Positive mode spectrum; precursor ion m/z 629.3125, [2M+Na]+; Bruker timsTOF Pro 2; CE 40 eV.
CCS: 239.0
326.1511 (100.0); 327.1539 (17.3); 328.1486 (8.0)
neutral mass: 303.1617
formula: C13H25N3O3S
